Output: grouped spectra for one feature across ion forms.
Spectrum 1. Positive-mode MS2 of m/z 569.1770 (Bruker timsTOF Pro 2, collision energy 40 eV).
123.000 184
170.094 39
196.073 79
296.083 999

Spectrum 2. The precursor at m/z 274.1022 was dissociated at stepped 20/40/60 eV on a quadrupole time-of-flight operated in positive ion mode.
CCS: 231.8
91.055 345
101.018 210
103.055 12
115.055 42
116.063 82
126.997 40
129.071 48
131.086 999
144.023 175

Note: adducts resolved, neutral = 273.0939 from 569.1770 as [2M+Na]+, 273.0949 from 274.1022 as [M+H]+.
Formula: C14H15N3OS. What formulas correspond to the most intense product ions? from the [2M+Na]+ precursor, 296.083 C14H15N3NaOS+, 196.073 C11H11NNaO+, 170.094 C10H13NNa+, 123.000 C3H4N2NaS+. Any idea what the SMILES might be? c1(NC(=O)NC2CCCc3ccccc32)nccs1. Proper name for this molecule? 1-(1,2,3,4-tetrahydronaphthalen-1-yl)-3-(1,3-thiazol-2-yl)urea.
